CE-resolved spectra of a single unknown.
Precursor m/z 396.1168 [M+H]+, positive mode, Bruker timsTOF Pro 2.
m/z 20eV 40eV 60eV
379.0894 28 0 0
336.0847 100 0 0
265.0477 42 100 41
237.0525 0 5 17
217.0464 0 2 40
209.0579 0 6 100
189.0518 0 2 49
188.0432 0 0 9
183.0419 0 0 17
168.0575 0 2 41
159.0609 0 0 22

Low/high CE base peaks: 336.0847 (C17H13F3NO3+) / 209.0579 (C12H8F3+).
fragments: 379.0894 C18H14F3N2O4+; 336.0847 C17H13F3NO3+; 265.0477 C14H8F3O2+; 237.0525 C13H8F3O+; 217.0464 C13H7F2O+; 209.0579 C12H8F3+
formula: C18H16F3N3O4
smiles: NC(=O)NC(=O)CCNC(=O)c1cccc(Oc2cccc(C(F)(F)F)c2)c1
